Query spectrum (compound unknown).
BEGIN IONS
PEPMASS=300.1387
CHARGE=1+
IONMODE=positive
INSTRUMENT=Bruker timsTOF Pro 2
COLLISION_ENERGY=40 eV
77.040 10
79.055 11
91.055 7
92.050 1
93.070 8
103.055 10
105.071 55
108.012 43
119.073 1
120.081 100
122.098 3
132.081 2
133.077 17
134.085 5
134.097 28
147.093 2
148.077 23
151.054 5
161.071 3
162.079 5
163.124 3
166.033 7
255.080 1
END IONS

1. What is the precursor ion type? [M+H]+
2. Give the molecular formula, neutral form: C13H21N3O3S
3. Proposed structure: CCc1cccc(NC(=O)CN(C)S(=O)(=O)N(C)C)c1
